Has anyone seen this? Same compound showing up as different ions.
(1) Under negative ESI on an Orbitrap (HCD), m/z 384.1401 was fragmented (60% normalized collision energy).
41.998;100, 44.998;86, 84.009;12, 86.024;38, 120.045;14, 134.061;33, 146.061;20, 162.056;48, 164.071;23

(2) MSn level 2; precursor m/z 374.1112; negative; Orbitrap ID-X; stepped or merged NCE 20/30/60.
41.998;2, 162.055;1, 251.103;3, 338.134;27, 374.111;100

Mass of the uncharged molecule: 339.1419 from 384.1401 as [M+HCOO]-, 339.1418 from 374.1112 as [M+Cl]-.
{"formula": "C15H21N3O6", "fragments": "from the [M+Cl]- precursor, 338.134 C15H20N3O6-", "smiles": "O=C(NCCO)c1cc(C(=O)NCCO)cc(C(=O)NCCO)c1"}
